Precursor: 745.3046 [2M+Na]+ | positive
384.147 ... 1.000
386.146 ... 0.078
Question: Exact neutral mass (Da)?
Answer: 361.1572
Question: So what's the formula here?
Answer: C17H23N5O2S
Question: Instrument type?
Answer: Bruker timsTOF Pro 2
Question: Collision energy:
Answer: 20 eV
Question: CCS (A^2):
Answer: 257.7
